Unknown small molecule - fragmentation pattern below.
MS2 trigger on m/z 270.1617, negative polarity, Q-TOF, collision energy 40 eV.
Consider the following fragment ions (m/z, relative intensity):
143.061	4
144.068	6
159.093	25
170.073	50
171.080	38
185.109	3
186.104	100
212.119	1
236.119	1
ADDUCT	[M-H]-
FRAGMENTS	186.104 C11H12N3-, 170.073 C10H8N3-, 159.093 C10H11N2-
FORMULA	C16H21N3O
SMILES	CC(C)c1ccc2ncnc(NC3CC(C)(O)C3)c2c1
